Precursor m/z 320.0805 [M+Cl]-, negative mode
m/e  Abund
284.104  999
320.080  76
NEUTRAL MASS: 285.1113
FORMULA: C15H15N3O3
NEUTRAL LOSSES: ClH (hydrogen chloride) to 284.104
SMILES: CNC(=O)CNC(=O)c1ccnc(Oc2ccccc2)c1
INSTRUMENT: Orbitrap ID-X
COLLISION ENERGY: 15% (normalized)
